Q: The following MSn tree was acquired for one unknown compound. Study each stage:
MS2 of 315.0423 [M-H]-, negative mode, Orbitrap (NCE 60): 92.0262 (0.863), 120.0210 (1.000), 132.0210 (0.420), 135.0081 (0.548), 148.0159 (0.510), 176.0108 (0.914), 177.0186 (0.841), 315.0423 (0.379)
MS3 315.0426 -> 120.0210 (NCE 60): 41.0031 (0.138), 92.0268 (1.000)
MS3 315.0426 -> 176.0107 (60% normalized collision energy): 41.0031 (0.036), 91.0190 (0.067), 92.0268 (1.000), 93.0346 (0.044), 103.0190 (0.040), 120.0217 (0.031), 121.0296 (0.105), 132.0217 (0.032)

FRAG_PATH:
C17H12ClO4- -(C8H8Cl)-> C9H4O4-
FORMULA	C17H13ClO4
SMILES	c1cc2c(=O)c(Oc3cc(C)c(Cl)c(C)c3)coc2cc1O
